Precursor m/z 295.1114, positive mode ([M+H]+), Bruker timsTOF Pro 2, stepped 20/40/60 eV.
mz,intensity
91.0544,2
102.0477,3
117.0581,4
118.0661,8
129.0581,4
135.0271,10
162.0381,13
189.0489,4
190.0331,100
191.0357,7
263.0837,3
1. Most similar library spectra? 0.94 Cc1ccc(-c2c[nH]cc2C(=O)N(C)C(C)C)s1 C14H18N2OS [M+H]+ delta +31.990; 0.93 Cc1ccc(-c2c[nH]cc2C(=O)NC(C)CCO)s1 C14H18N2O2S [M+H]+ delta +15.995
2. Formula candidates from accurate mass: C14H18N2O3S (+1.1 ppm), C11H19FN2O4S (-2.8 ppm), C10H17F2N4O2P (-5.4 ppm); 39 CHNOPSFCl formulas within 10 ppm
3. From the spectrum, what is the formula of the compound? C14H18N2O3S
4. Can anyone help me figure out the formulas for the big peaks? 190.0331 C10H8NOS+; 189.0489 C10H9N2S+; 162.0381 C9H8NS+
5. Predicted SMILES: [nH]1cc(C(=O)NC(CO)COC)c(-c2ccc(C)s2)c1
6. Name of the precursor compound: N-(1-hydroxy-3-methoxypropan-2-yl)-4-(5-methylthiophen-2-yl)-1H-pyrrole-3-carboxamide
